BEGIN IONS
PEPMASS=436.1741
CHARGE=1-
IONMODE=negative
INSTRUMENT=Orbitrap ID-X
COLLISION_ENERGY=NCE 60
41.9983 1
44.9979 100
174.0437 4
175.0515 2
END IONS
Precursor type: [M+HCOO]-. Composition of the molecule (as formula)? C20H21N7O2. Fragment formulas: 174.0437 C9H6N2O2-. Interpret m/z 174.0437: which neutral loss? C12H16N5O2. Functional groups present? imide, urea, benzene ring, piperidine, imidazole, pyrimidine. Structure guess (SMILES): Cn1cnc2ncnc(N3CCC(N4CC(=O)N(c5ccccc5)C4=O)CC3)c21.
